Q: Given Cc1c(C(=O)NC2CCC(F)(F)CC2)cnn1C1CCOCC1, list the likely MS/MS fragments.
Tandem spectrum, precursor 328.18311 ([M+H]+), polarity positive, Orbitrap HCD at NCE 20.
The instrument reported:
67.05414 / 38 C5H7+, 85.06467 / 32 C5H9O+, 193.09724 / 86 C10H13N2O2+, 224.11960 / 56 C11H15FN3O+, 244.12569 / 161 C11H16F2N3O+, 256.12564 / 73 C12H16F2N3O+, 308.17722 / 93 C16H23FN3O2+, 328.18304 / 1000 C16H24F2N3O2+
